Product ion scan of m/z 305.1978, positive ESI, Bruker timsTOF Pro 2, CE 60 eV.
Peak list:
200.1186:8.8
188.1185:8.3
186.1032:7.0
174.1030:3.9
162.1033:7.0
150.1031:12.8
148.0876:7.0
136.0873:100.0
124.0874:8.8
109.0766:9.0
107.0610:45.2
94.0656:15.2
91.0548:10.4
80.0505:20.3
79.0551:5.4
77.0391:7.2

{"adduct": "[M+H]+", "formula": "C16H24N4O2", "smiles": "Cc1cnc(N2CCC(C3OCCC3C(N)=O)CC2)nc1C", "name": "(2R,3S)-2-[1-(4,5-dimethylpyrimidin-2-yl)piperidin-4-yl]oxolane-3-carboxamide"}
